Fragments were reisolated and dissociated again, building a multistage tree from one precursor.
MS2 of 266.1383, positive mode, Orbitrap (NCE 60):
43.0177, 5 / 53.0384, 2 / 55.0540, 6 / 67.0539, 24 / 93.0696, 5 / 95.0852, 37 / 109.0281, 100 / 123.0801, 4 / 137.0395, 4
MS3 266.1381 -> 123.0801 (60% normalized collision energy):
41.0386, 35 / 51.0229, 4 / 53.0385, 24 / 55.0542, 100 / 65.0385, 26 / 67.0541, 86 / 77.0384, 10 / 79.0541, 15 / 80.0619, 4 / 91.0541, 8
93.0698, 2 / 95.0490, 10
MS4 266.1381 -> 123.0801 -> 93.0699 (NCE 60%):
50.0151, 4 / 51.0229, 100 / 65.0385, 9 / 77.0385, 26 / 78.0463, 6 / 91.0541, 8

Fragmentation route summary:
C14H20NO4+ -(C6H9NO3)-> C8H11O+ -(CH2O)-> C7H9+
1. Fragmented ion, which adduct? [M+H]+
2. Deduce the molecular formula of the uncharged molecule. C14H19NO4
3. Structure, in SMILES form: Cc1occc1C(=O)NC1CCCCCC1C(=O)O
